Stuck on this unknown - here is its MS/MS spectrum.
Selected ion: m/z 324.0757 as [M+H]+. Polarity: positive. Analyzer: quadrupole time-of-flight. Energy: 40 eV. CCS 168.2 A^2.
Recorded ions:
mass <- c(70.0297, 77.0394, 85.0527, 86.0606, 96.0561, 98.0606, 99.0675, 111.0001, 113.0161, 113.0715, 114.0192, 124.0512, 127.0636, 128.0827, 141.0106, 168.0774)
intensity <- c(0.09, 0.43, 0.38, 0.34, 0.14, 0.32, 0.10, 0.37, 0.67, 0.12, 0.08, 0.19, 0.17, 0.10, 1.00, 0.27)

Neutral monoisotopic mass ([M+H]+): 324.0757 - 1.0073 = 323.0684 Da
Of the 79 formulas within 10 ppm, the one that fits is C14H14ClN3O4 (+3.5 ppm, RDBE 9).
Annotated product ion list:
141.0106 C7H6ClO+, loss of C7H9N3O3
113.0161 C6H6Cl+, loss of C8H9N3O4
111.0001 C6H4Cl+, loss of C8H11N3O4
98.0606 C5H8NO+, loss of C9H7ClN2O3
86.0606 C4H8NO+, loss of C10H7ClN2O3
85.0527 C4H7NO+, loss of C10H8ClN2O3
77.0394 C6H5+, loss of C8H10ClN3O4; phenyl
These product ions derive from O=C(COc1ccccc1Cl)N1CCOC(c2ncon2)C1, molecular formula C14H14ClN3O4.
